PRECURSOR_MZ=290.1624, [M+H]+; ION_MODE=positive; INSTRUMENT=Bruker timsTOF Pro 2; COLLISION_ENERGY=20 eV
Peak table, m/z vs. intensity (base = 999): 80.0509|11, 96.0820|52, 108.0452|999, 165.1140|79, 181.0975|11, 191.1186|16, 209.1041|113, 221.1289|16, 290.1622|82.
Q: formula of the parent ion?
C14H20N5O2+
Proposed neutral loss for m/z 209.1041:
C5H7N
Determine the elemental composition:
C14H19N5O2
What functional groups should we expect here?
amide, alcohol, piperidine
Structure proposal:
Cn1cccc1C(=O)N1CCCC(O)(Cn2ccnn2)C1
